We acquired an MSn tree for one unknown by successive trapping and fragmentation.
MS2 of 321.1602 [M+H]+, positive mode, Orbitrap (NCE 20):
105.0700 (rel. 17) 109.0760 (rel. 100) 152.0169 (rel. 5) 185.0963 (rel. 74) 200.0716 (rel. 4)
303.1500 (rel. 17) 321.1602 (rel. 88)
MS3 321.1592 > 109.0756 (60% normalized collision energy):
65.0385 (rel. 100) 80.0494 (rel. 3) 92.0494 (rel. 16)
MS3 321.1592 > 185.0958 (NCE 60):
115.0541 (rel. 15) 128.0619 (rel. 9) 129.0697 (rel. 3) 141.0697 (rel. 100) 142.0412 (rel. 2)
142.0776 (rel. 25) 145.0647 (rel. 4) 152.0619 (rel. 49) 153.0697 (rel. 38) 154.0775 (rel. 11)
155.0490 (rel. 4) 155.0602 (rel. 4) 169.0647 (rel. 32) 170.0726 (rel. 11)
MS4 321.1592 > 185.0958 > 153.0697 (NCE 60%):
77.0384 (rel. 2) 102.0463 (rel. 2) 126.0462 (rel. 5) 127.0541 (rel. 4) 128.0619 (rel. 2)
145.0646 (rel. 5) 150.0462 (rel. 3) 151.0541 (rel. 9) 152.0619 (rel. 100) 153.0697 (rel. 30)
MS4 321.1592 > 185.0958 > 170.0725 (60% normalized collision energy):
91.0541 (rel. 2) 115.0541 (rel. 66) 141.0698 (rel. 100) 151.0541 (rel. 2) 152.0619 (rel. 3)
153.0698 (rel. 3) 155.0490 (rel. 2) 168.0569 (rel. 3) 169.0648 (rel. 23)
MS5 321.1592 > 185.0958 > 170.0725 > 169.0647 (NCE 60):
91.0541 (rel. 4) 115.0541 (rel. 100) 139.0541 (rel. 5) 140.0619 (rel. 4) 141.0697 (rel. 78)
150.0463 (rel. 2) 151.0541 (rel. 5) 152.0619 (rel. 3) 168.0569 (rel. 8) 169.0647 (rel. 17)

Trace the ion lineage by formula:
C20H21N2O2+ -(C14H12O2)-> C6H9N2+
C20H21N2O2+ -(C7H8N2O)-> C13H13O+ -(CH4O)-> C12H9+
C20H21N2O2+ -(C7H8N2O)-> C13H13O+ -(CH3)-> C12H10O+ -(H)-> C12H9O+
Formula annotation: C20H20N2O2
2D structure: COc1ccc2cc(C(C)C(=O)NCc3ccccn3)ccc2c1
